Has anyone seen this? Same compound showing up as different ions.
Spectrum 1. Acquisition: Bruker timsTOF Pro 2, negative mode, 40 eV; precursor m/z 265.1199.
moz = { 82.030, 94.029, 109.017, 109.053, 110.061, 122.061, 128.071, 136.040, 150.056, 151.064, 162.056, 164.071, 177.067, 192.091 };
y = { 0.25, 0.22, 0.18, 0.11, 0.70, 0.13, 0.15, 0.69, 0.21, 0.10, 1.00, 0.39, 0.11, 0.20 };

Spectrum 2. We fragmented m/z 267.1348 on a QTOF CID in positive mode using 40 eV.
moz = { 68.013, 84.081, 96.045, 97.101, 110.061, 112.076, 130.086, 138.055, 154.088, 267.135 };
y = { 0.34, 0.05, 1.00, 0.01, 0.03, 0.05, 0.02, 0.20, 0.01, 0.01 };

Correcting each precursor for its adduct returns 266.1272 from 265.1199 as [M-H]-, 266.1275 from 267.1348 as [M+H]+.
- Give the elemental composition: C13H18N2O4
- Which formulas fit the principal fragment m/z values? from the [M+H]+ precursor, 138.055 C7H8NO2+; 112.076 C6H10NO+; 96.045 C5H6NO+; 84.081 C5H10N+; 68.013 C3H2NO+
- Inferred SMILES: CCc1noc(C)c1C(=O)N1CCC(C(=O)O)CC1
